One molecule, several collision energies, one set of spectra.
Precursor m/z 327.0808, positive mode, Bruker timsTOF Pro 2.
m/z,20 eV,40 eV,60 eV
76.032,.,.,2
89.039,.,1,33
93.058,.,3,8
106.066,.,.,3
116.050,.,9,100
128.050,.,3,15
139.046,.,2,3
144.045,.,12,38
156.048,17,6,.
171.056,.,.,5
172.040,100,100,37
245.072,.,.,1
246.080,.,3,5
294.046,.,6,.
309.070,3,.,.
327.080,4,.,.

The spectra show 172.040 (C10H6NO2+) as the strongest signal at low energy, with 116.050 (C8H6N+) taking its place at high energy.
Adduct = [M+H]+
Formula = C17H14N2O3S
Smiles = c1(NC(=O)c2c[nH]c3ccccc3c2=O)cccc(S(C)=O)c1
